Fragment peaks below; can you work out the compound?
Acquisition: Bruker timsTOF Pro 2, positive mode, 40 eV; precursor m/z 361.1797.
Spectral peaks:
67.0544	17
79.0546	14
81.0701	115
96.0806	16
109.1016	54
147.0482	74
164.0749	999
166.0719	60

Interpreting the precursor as [M+H]+ gives M = 361.1797 - 1.0073, i.e. 360.1724 Da.
Formula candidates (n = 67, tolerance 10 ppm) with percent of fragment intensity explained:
C14H22F2N6O3 +0.8 ppm, 100%
C12H24F4N6S +1.4 ppm, 100%
C16H28N2O5S +1.5 ppm, 100%
C17H24N6OS -2.2 ppm, 100%
C12H19F3N10 -6.1 ppm, 100%
Fragment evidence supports C16H28N2O5S and C12H19F3N10 equally; accepted formula C16H28N2O5S at +1.5 ppm with RDBE 4.
Product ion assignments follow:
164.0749 C6H14NO2S+, loss of C10H15NO3
147.0482 C6H11O2S+, loss of C10H18N2O3
109.1016 C8H13+, loss of C8H16N2O5S
81.0701 C6H9+, loss of C10H20N2O5S
Fragments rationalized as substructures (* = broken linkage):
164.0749 *NCC1CCCCS1(=O)=O
147.0482 *CC1CCCCS1(=O)=O
109.1016 *C(C)C1CC(*)C1(C)C
81.0701 *C1CC(*)C1(C)C
Confirmed: CC(NC(=O)NCC1CCCCS1(=O)=O)C1CC(C(=O)O)C1(C)C (C16H28N2O5S).
